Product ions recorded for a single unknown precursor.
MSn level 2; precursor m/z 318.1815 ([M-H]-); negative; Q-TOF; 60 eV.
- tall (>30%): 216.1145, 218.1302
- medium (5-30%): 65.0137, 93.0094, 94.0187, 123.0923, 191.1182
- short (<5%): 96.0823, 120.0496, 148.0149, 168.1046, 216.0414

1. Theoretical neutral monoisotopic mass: 319.1896
2. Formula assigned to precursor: C17H24N3O3-
3. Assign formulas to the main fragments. 218.1302 C12H16N3O-, 216.1145 C12H14N3O-, 191.1182 C11H15N2O-, 148.0149 C6H2N3O2-, 123.0923 C7H11N2-, 94.0187 C4H2N2O-, 93.0094 C4HN2O-, 65.0137 C3HN2-
4. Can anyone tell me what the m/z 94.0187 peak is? C4H2N2O-
5. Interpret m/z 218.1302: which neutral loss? C5H8O2
6. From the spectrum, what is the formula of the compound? C17H25N3O3
7. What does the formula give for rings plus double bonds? 7
8. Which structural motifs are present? carboxylic acid; amide; pyrrolidine; pyrazole
9. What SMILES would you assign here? CC(C)(C)n1cc(C(=O)N2C(C(=O)O)CC3CCCCC32)cn1
